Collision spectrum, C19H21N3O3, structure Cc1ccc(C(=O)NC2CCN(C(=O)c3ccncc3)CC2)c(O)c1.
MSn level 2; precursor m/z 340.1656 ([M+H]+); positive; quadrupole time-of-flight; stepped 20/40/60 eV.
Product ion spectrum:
peak_mz,Intensity
77.039,0.02
79.042,0.02
80.050,0.20
94.065,0.07
106.029,0.03
107.050,0.04
108.045,0.05
135.045,0.55
135.092,0.06
163.087,0.02
189.102,0.05
206.129,1.00
340.165,0.26
CCS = 189.9
